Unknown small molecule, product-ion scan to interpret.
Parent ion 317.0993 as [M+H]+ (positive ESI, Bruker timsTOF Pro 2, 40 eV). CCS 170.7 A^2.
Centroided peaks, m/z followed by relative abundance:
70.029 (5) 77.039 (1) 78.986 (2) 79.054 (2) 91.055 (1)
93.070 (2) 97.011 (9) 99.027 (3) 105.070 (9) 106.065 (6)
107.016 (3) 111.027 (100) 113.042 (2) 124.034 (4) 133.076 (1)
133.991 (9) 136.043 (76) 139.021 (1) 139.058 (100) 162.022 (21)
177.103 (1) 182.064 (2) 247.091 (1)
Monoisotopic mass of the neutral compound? 316.0915
Which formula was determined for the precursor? C13H21N2O3S2+
Base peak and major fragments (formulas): 162.022 C5H8NO3S+, 139.058 C8H11S+, 136.043 C4H10NO2S+, 133.991 C3H4NO3S+, 124.034 C7H8S+, 111.027 C6H7S+, 97.011 C5H5S+, 70.029 C3H4NO+
How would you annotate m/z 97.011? C5H5S+
Proposed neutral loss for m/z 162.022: C8H13NS
Molecular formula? C13H20N2O3S2
In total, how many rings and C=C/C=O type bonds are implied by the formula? 5
Annotated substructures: urea, thiophene
Which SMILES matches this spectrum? Cc1ccc(CC(C)NC(=O)N2CCS(=O)(=O)CC2)s1
